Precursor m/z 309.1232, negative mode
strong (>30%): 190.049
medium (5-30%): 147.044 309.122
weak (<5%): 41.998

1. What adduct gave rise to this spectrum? [M-H]-
2. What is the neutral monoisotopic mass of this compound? 310.1317
3. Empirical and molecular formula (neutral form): C18H18N2O3
4. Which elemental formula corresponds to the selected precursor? C18H17N2O3-
5. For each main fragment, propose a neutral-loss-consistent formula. 190.049 C10H8NO3-, 147.044 C9H7O2-, 41.998 CNO-
6. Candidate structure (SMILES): O=C(O)C(Cc1ccccc1)NC(=O)N1CCc2ccccc21
7. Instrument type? Orbitrap ID-X
8. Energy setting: NCE 15
